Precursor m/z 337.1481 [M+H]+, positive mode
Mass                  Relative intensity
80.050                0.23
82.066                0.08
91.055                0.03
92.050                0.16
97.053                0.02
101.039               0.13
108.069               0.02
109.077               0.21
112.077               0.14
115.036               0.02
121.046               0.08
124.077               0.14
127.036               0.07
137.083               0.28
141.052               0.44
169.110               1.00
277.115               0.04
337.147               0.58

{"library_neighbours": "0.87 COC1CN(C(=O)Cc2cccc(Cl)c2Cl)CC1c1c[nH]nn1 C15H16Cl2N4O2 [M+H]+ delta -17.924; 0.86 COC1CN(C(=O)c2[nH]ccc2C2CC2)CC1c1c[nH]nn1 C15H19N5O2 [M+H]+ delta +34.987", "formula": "C16H18F2N4O2", "fragments": "141.052 C8H7F2+, 127.036 C7H5F2+, 112.077 C6H10NO+, 82.066 C5H8N+", "smiles": "COC1CN(C(=O)CCc2cccc(F)c2F)CC1c1c[nH]nn1", "instrument": "Bruker timsTOF Pro 2", "collision_energy": "20/40/60 eV combined", "ccs": "172.2"}
